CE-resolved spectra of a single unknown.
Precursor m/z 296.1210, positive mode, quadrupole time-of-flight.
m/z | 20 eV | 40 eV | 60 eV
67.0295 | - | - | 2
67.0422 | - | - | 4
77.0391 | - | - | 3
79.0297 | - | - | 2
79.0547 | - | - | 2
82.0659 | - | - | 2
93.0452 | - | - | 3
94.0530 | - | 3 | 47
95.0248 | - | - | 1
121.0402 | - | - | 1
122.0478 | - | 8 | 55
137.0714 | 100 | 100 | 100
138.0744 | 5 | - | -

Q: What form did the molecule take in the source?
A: [M+H]+
Q: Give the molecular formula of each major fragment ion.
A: 137.0714 C7H9N2O+; 122.0478 C6H6N2O+; 94.0530 C5H6N2+
Q: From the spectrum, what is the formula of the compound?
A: C14H15F2N3O2
Q: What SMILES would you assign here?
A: Fc1cc(NC(=O)c2cc(C(C)C)[nH]n2)cc(F)c1OC
